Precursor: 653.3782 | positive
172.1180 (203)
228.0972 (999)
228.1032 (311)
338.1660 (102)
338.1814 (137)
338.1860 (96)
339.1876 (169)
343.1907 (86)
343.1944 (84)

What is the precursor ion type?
[2M+Na]+
Deduce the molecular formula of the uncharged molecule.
C18H25N3O2
Ring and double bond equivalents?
8
Anyone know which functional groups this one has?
amide, benzene ring, pyrazole
Connectivity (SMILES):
CCOc1ccc(NC(=O)C(C)Cn2nc(C)c(C)c2C)cc1
Instrument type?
Bruker timsTOF Pro 2
Collision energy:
60 eV
CCS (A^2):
257.3
